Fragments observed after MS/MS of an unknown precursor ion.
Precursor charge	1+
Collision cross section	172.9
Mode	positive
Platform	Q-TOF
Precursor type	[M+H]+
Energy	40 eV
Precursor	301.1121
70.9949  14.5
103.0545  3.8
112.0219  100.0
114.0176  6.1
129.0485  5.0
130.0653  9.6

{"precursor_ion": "C15H17N4OS+", "formula": "C15H16N4OS", "rdbe": "10", "groups": "nitrile; urea; benzene ring; thiazole", "name": "1-[1-(4-cyanophenyl)ethyl]-3-[(2-methyl-1,3-thiazol-4-yl)methyl]urea", "smiles": "Cc1nc(CNC(=O)NC(C)c2ccc(C#N)cc2)cs1"}
